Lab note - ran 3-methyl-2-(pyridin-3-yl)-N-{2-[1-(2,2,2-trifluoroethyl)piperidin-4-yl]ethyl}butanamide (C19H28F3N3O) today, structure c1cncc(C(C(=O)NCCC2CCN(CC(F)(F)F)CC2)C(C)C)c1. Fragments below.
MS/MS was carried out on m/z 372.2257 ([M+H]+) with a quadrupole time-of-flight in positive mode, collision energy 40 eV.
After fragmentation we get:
92.0503 66
106.0658 10
112.0376 3
118.0658 2
119.0738 6
120.0456 3
120.0813 6
134.0972 100
162.0924 42
194.1164 35
372.2270 19
CCS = 178.8
